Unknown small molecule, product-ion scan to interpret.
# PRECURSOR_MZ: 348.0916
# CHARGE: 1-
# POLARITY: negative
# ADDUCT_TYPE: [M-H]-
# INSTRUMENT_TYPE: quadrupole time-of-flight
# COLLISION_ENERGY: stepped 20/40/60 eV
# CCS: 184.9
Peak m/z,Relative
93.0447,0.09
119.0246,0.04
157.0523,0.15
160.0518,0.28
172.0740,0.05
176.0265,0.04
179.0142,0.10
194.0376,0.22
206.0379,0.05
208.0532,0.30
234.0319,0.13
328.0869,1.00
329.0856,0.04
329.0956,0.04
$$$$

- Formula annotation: C17H17ClFN3O2
- Molecule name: 2-(4-chloro-2-fluorophenyl)-2-methyl-N-{[(pyridin-3-yl)carbamoyl]methyl}propanamide
- Write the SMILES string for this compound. CC(C)(C(=O)NCC(=O)Nc1cccnc1)c1ccc(Cl)cc1F
